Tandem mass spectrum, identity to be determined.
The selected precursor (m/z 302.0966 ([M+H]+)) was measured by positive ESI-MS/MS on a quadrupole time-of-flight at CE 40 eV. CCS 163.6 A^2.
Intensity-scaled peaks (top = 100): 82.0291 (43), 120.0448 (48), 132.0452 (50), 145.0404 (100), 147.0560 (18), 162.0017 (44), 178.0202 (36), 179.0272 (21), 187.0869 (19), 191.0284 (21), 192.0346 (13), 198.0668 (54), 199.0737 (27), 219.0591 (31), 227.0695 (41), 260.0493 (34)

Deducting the [M+H]+ adduct from the precursor gives 302.0966 - 1.0073 = 301.0893 Da.
Formula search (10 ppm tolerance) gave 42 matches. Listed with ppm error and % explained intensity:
C15H15N3O2S +2.7 ppm, 100%
C13H20NO3PS -2.7 ppm, 90%
C13H17FNO4P +4.7 ppm, 96%
C10H16ClN7S +5.6 ppm, 96%
C8H12FN9OS +7.9 ppm, 100%
Tie-break: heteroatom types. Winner C15H15N3O2S (+2.7 ppm, RDBE 10); runner-up C8H12FN9OS needs more element kinds.
Annotated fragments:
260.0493 C12H10N3O2S+, loss of propene (C3H6)
219.0591 C11H11N2OS+, loss of C4H5NO
191.0284 C9H7N2OS+, loss of C6H9NO
187.0869 C11H11N2O+, loss of C4H5NOS
179.0272 C8H7N2OS+, loss of C7H9NO
178.0202 C8H6N2OS+, loss of C7H10NO
162.0017 C8H4NOS+, loss of C7H12N2O
145.0404 C8H5N2O+, loss of C7H11NOS
82.0291 C4H4NO+, loss of C11H12N2OS
Identified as CCCn1c(SCc2ccon2)nc2ccccc2c1=O (molecular formula C15H15N3O2S).
